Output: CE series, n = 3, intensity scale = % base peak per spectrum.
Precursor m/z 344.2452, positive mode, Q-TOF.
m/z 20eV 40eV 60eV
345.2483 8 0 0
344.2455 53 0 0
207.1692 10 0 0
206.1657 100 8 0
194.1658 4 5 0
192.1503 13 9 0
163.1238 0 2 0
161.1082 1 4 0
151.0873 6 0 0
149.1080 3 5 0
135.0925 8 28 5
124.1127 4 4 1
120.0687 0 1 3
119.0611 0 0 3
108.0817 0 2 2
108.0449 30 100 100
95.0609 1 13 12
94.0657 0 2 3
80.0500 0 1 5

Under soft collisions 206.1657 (C12H20N3+) leads; under hard collisions 108.0449 (C6H6NO+) leads.
What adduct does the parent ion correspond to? [M+H]+
Main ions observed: 206.1657 C12H20N3+; 192.1503 C11H18N3+; 135.0925 C8H11N2+; 108.0449 C6H6NO+; 95.0609 C5H7N2+
Deduce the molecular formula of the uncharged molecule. C19H29N5O
Which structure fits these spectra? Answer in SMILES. CCN1CCCC(CN(C)C(=O)c2cc[nH]c2C)C1c1cnn(C)c1
